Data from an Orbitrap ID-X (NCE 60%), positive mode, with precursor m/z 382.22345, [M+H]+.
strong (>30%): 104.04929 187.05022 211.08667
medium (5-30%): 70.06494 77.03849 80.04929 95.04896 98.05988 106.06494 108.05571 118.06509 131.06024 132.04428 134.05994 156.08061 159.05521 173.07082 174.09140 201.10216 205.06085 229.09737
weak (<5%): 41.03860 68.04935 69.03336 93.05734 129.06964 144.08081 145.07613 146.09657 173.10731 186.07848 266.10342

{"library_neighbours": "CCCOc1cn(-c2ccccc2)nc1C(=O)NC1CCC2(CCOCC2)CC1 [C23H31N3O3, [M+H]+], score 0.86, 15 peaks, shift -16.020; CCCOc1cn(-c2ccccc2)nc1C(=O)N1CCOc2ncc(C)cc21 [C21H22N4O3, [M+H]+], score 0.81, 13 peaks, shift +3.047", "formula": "C21H27N5O2", "precursor_ion": "C21H28N5O2+", "fragments": "211.08667 C13H11N2O+, 187.05022 C10H7N2O2+, 104.04929 C7H6N+", "smiles": "CCCOc1cn(-c2ccccc2)nc1C(=O)Nc1cc(C)nn1C(C)(C)C"}
